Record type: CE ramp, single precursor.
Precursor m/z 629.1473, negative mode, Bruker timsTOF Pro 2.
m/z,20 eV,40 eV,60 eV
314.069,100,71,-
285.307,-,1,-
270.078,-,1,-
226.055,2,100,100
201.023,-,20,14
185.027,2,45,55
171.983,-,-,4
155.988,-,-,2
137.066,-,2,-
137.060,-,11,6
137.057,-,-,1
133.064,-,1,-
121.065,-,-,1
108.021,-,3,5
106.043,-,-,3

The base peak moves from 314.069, C13H16NO6S-, at the lowest energy to 226.055, C10H12NO3S-, at the highest.
ADDUCT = [2M-H]-
FRAGMENTS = 314.069 C13H16NO6S-, 226.055 C10H12NO3S-, 185.027 C8H9O3S-
FORMULA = C13H17NO6S
SMILES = CCOc1ccc(S(=O)(=O)N2CCOCC2C(=O)O)cc1
